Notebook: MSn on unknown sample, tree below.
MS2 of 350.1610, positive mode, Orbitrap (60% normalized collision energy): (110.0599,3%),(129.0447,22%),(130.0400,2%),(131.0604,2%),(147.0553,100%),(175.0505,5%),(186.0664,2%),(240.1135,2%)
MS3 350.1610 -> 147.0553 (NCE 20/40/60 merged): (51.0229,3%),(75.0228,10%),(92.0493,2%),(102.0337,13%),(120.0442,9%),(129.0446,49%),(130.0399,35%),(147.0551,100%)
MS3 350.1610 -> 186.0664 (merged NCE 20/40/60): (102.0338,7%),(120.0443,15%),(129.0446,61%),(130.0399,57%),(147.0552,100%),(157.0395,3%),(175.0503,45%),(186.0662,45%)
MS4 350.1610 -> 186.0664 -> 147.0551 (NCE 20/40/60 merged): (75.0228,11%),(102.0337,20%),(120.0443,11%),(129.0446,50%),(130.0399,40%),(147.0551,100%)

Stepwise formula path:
C19H20N5O2+ -(C11H13N3O)-> C8H7N2O+
C19H20N5O2+ -(C9H12N2O)-> C10H8N3O+ -(C2HN)-> C8H7N2O+
{"adduct": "[M+H]+", "formula": "C19H19N5O2", "smiles": "Cc1ccc(OC2CCCN(C(=O)c3cnc4ccccc4n3)C2)nn1"}
